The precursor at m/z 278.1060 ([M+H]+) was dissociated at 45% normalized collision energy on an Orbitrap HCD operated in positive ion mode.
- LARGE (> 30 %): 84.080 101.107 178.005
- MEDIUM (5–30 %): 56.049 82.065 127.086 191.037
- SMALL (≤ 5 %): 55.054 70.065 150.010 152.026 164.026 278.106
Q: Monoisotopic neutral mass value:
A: 277.0982
Q: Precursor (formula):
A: C14H17ClN3O+
Q: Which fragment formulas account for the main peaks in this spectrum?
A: 191.037 C10H8ClN2+, 178.005 C9H5ClNO+, 152.026 C8H7ClN+, 127.086 C6H11N2O+, 101.107 C5H13N2+, 84.080 C5H10N+, 82.065 C5H8N+, 56.049 C3H6N+
Q: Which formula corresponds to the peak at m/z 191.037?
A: C10H8ClN2+
Q: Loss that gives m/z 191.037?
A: C4H9NO
Q: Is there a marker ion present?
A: 70.065 = pyrrolinium (proline/pyrrolidine immonium)
Q: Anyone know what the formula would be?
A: C14H16ClN3O
Q: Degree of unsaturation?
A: 8
Q: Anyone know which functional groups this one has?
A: amide, secondary amine, benzene ring, indole, pyrrolidine, aryl chloride
Q: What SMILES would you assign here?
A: O=C(NCC1CCNC1)c1cc2cc(Cl)ccc2[nH]1
